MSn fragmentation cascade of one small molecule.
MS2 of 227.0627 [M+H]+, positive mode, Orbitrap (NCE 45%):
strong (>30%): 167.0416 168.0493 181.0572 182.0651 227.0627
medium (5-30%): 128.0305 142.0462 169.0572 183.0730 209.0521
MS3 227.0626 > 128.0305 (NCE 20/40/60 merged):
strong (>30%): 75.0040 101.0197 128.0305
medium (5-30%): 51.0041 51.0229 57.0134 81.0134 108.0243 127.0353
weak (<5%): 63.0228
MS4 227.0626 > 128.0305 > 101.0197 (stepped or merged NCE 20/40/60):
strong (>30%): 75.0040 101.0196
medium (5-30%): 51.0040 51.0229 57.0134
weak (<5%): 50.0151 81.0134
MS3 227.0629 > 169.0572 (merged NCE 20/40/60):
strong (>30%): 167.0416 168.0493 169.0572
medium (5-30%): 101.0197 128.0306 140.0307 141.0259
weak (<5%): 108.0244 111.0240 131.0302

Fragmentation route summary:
C10H9F2N2O2+ -(C2H2O2)-> C8H7F2N2+
Q: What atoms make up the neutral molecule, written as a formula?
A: C10H8F2N2O2
Q: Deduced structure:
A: Cc1nc2cc(F)c(F)cc2n1CC(=O)O
